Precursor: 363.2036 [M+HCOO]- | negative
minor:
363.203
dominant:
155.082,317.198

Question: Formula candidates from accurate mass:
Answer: C17H26N4O2 (-0.6 ppm), C17H34OS2 (+0.9 ppm), C16H30O6 (+3.6 ppm), C16H31ClN2O2 (-6.3 ppm); 13 CHNOPSFCl formulas within 10 ppm
Question: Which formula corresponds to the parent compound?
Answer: C17H26N4O2
Question: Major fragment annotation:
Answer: 317.198 C17H25N4O2-; 155.082 C7H11N2O2-
Question: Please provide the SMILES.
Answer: CC(C)C(=O)NCCNC(=O)N1CCC(Nc2ccccc2)C1
Question: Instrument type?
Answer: Bruker timsTOF Pro 2
Question: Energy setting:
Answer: 20 eV
Question: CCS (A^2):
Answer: 191.6
